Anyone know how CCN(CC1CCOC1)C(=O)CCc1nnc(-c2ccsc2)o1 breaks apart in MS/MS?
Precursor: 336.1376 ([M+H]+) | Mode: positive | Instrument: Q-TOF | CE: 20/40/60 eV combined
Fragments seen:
{(109.0111;6.0), (110.0068;10.7), (110.9910;16.9), (136.0222;36.0), (137.0192;8.9) C6H5N2S+, (165.0125;8.7) C7H5N2OS+, (207.0231;86.5) C9H7N2O2S+, (336.1386;100.0) C16H22N3O3S+}
CCS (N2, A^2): 178.6
